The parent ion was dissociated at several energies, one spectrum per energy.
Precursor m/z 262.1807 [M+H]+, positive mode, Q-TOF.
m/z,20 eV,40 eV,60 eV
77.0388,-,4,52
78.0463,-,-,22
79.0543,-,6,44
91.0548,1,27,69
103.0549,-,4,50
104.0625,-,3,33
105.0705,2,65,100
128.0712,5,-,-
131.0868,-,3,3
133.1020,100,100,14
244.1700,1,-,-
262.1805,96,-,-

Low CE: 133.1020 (C10H13+) most intense. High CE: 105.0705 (C8H9+) most intense.
Determine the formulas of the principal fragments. 133.1020 C10H13+, 105.0705 C8H9+, 104.0625 C8H8+, 103.0549 C8H7+, 91.0548 C7H7+, 79.0543 C6H7+, 78.0463 C6H6+, 77.0388 C6H5+. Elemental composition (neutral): C16H23NO2. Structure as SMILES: CCCc1cccc(CN2CCC(C(=O)O)CC2)c1.
